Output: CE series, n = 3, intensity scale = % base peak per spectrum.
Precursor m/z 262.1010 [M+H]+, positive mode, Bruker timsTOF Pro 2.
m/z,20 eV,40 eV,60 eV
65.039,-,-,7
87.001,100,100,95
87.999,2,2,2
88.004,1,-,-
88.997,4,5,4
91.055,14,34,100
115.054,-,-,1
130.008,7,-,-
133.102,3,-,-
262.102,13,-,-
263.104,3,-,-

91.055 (C7H7+) becomes the base peak at high energy, while 87.001 (C2H3N2S+) holds that role at low energy.
fragments	91.055 C7H7+, 87.001 C2H3N2S+
formula	C13H15N3OS
smiles	CCCC(NC(=O)c1cnns1)c1ccccc1
